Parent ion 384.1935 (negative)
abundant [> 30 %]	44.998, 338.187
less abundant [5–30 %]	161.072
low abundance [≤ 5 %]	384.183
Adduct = [M+HCOO]-
Formula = C20H25N3O2
Smiles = O=C(Nc1ccc2c(c1)C(=O)NCC2)NC1CC2CC1C1CCCC21
Instrument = Orbitrap ID-X
Collision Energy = NCE 20
